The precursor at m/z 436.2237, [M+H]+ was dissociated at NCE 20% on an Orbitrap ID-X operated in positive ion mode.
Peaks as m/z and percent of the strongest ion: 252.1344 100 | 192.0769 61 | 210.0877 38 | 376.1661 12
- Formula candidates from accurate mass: C15H33ClF3N7S (+1.3 ppm), C25H29N3O4 (+1.4 ppm), C14H32ClF2N7O4 (-1.9 ppm), C20H29F4N3O3 (+4.4 ppm); 58 CHNOPSFCl formulas within 5 ppm
- Formula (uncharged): C25H29N3O4
- Degree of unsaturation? 13
- Structure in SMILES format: CC(C)OCCCN1CC2=C(C1=O)C(c1ccc(OCc3ccccc3)cc1)NC(=O)N2
